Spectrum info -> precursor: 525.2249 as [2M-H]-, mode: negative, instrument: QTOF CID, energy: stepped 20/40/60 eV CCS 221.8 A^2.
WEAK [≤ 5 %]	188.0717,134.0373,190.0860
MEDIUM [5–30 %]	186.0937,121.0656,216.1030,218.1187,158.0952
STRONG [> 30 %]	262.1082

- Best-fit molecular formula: C14H17NO4
- How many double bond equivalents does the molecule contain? 7
- What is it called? (2R)-1-[4-(methoxymethyl)benzoyl]pyrrolidine-2-carboxylic acid
- Structure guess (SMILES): COCc1ccc(C(=O)N2CCCC2C(=O)O)cc1
